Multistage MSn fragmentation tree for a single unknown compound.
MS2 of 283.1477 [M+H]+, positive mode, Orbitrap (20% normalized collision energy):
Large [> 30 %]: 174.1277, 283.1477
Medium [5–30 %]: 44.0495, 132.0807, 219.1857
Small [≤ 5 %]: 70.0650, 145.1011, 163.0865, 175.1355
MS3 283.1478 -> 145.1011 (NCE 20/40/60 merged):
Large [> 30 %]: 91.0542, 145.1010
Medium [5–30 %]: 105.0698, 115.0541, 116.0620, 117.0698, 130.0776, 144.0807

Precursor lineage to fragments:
C14H23N2O2S+ -(C3H10N2O2S)-> C11H13+
{"formula": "C14H22N2O2S", "smiles": "c1cccc(CC2CCN(S(=O)(=O)N(C)C)CC2)c1"}
